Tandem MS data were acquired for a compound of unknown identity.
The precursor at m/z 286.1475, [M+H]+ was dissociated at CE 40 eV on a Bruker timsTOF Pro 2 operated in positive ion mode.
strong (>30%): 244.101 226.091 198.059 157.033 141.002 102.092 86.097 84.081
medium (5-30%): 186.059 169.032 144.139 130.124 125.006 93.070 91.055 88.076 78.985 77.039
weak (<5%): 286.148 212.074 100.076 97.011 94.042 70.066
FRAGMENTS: 244.101 C11H18NO3S+, 226.091 C11H16NO2S+, 198.059 C9H12NO2S+, 157.033 C7H9O2S+, 141.002 C6H5O2S+, 102.092 C5H12NO+, 86.097 C5H12N+, 84.081 C5H10N+
DIAGNOSTIC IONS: 77.039 = phenyl
FORMULA: C14H23NO3S
RDBE: 4
GROUPS: alcohol, tertiary amine, benzene ring
SMILES: CC(C)N(CCCO)CCS(=O)(=O)c1ccccc1
